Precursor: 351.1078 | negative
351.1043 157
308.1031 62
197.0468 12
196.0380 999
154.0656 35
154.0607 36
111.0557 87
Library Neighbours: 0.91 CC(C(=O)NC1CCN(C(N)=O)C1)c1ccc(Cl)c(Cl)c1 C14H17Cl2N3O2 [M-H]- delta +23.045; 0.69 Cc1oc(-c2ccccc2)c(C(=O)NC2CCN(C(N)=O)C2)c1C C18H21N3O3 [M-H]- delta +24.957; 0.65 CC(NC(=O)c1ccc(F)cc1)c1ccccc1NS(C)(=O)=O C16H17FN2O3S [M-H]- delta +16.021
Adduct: [M-H]-
Formula: C16H15F3N4O2
Fragments: 308.1031 C15H13F3N3O-; 196.0380 C10H5F3N-; 111.0557 C5H7N2O-
Neutral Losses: CHNO (isocyanic acid) to 308.1031
Smiles: NC(=O)N1CCC(NC(=O)c2cnc3ccccc3c2C(F)(F)F)C1
Instrument: Bruker timsTOF Pro 2
Collision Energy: 20 eV
Ccs: 178.6
